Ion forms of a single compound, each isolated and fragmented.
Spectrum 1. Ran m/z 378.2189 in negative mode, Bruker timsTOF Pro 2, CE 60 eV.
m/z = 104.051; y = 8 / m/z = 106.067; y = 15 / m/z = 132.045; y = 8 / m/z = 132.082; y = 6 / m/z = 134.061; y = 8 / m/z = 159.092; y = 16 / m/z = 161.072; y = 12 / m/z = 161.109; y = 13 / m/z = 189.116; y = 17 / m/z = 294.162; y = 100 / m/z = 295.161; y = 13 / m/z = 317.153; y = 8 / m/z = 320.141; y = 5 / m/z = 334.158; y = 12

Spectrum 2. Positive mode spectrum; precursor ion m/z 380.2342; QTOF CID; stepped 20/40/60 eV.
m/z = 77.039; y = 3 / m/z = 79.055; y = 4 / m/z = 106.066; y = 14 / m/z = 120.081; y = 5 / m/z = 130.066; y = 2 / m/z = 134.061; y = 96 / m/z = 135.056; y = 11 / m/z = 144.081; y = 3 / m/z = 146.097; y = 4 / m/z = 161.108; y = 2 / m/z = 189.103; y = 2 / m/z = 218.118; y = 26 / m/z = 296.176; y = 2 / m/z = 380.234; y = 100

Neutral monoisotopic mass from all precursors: 379.2262 from 378.2189 as [M-H]-, 379.2269 from 380.2342 as [M+H]+.
Formula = C23H29N3O2
Fragments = from the [M-H]- precursor, 294.162 C18H20N3O-, 189.116 C12H15NO-, 161.109 C10H13N2-, 159.092 C10H11N2-, 106.067 C7H8N-
Name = 3-methyl-N-{2-methyl-4-[4-(pyridin-4-yl)piperidine-1-carbonyl]phenyl}butanamide
Smiles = Cc1cc(C(=O)N2CCC(c3ccncc3)CC2)ccc1NC(=O)CC(C)C
